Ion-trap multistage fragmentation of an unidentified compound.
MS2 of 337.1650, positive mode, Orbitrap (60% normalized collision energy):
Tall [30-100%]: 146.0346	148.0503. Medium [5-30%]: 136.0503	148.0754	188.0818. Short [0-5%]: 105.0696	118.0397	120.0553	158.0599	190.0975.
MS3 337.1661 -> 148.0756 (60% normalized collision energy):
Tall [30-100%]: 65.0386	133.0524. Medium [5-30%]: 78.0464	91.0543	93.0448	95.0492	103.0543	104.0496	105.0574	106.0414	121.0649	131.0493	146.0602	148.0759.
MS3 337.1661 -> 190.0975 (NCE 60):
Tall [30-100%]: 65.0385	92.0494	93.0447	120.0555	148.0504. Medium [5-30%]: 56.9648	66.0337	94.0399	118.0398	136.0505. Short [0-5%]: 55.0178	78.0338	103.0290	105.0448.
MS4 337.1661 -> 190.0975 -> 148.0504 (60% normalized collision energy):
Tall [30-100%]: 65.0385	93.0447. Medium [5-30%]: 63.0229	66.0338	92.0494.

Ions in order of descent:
C19H21N4O2+ -(C10H11N3O)-> C9H10NO+
C19H21N4O2+ -(C9H9NO)-> C10H12N3O+ -(C3H6)-> C7H6N3O+
1. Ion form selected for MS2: [M+H]+
2. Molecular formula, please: C19H20N4O2
3. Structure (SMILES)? CC(C)n1ncc2cc(C(=O)N3CCc4ccc(O)cc4C3)cnc21
